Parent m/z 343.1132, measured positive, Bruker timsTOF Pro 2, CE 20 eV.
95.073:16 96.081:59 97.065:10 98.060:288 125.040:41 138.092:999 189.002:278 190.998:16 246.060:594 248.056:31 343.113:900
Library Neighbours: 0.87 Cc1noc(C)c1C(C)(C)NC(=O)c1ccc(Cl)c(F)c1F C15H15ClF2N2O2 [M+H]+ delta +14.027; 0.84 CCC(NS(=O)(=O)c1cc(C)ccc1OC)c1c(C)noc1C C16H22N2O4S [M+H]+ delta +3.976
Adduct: [M+H]+
Formula: C15H19FN2O4S
Precursor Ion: C15H20FN2O4S+
Smiles: CCC(NS(=O)(=O)c1ccc(F)c(OC)c1)c1c(C)noc1C
